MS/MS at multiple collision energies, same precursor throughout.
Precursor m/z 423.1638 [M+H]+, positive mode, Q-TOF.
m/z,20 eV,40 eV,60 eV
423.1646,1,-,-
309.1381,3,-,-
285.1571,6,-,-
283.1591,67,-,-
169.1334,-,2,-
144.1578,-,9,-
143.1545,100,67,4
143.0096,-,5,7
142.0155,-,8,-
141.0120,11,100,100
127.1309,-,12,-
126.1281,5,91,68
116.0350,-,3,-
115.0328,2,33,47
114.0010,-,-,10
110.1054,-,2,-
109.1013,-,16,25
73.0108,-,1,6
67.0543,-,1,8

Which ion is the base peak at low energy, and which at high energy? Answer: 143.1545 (C8H19N2+) and 141.0120 (C5H5N2OS+), respectively.
Fragments: 283.1591 C13H23N4OS+; 143.1545 C8H19N2+; 141.0120 C5H5N2OS+; 126.1281 C8H16N+; 115.0328 C4H7N2S+; 109.1013 C8H13+
Formula: C18H26N6O2S2
Smiles: c1sc(NC(=O)NCC2CCCC(CNC(=O)Nc3nc(C)cs3)C2)nc1C
